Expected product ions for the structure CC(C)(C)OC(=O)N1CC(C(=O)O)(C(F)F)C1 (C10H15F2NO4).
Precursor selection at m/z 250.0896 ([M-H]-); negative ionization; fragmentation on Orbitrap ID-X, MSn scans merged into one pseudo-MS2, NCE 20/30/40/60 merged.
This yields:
#MZ,height,ion
40.019,79,C2H2N-
62.988,171,
65.003,21,C4HO-
66.035,474,C4H4N-
84.025,41,C4H3FN-
112.020,47,C5H3FNO-
130.031,999,C5H5FNO2-
250.090,186,C10H14F2NO4-
